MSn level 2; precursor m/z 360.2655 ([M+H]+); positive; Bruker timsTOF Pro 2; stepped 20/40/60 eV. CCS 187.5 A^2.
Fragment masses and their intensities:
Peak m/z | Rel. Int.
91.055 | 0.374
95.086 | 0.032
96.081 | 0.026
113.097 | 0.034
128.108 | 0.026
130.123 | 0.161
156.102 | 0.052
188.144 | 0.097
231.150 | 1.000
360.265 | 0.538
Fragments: 231.150 C14H19N2O+, 188.144 C13H18N+, 156.102 C8H14NO2+, 130.123 C7H16NO+, 91.055 C7H7+
Diagnostic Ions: 91.055 = benzyl/tropylium
Formula: C21H33N3O2
Groups: alcohol; tertiary amine; urea; benzene ring; piperidine; pyrrolidine
Smiles: CCC1(CO)CCCN1C(=O)NCC1CCN(Cc2ccccc2)CC1
